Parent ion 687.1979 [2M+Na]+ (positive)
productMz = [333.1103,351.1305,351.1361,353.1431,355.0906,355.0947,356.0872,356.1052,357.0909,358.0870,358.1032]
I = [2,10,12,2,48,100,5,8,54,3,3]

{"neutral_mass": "332.1040", "formula": "C16H17ClN4O2", "instrument": "Bruker timsTOF Pro 2", "collision_energy": "20 eV", "ccs": "249.1"}
